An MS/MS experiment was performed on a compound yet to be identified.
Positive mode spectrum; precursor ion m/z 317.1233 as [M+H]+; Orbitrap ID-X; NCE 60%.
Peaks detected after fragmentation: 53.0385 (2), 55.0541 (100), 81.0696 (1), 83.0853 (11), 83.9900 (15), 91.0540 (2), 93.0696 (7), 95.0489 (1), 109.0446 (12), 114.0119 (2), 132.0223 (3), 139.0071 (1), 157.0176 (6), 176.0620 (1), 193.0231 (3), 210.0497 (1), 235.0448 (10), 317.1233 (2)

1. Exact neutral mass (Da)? 316.1158
2. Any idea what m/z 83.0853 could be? C6H11+
3. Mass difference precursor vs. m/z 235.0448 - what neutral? C6H10
4. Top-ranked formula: C16H17FN4S
5. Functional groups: benzene ring, aryl fluoride
6. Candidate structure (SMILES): Fc1ccc(Cc2nnc3sc(C4CCCCC4)nn23)cc1
